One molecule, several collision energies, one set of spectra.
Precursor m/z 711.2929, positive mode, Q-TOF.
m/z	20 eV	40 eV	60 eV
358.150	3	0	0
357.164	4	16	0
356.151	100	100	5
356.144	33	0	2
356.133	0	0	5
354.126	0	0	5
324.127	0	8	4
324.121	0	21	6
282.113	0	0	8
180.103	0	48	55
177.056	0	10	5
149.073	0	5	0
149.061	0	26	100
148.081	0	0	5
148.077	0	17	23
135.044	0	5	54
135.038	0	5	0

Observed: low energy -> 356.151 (C20H22NO5+) base peak; high energy -> 149.061 (C9H9O2+) base peak.
ADDUCT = [2M+H]+
FRAGMENTS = 356.151 C20H22NO5+; 180.103 C10H14NO2+; 149.061 C9H9O2+; 148.077 C9H10NO+; 135.044 C8H7O2+
FORMULA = C20H21NO5
SMILES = COC(=O)c1ccc(CN(C)C(=O)CCc2ccc3c(c2)OCO3)cc1
NAME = methyl 4-{[3-(1,3-dioxaindan-5-yl)-N-methylpropanamido]methyl}benzoate
